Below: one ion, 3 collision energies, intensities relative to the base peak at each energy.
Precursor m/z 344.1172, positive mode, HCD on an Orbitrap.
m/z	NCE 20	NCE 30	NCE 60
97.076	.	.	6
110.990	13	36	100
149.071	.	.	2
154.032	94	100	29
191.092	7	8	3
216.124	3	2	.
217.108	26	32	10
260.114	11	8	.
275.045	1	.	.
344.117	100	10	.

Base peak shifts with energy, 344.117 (C16H18N5O2S+) first, then 110.990 (C5H3OS+) at the top of the ramp.
{"adduct": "[M+H]+", "fragments": "260.114 C12H14N5O2+, 217.108 C11H13N4O+, 154.032 C7H8NOS+, 110.990 C5H3OS+", "formula": "C16H17N5O2S", "smiles": "Cc1cc(C)n(-c2ccc(=O)n(CCNC(=O)c3cccs3)n2)n1"}
